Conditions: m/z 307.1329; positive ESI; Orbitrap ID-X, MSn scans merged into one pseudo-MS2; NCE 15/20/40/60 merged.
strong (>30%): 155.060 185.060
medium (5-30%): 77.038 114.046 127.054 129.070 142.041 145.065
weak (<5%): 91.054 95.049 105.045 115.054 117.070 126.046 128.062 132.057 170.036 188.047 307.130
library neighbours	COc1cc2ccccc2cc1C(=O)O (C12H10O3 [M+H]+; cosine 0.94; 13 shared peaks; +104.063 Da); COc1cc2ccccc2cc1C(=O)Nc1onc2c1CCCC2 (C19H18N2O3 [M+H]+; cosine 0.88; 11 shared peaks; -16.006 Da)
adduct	[M+H]+
neutral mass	306.1256
formula	C20H18O3
groups	ester, methoxy, benzene ring
smiles	c1(OC(=O)c2cc3ccccc3cc2OC)ccc(C)c(C)c1
